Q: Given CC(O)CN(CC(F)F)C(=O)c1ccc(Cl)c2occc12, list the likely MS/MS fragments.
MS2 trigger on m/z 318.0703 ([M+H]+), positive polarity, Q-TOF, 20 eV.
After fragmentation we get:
> 30 % | 122.0784 [C5H10F2N+], 178.9904
5–30 % | 300.0612 [C14H13ClF2NO2+]
≤ 5 % | 237.0322 [C12H10ClO3+]
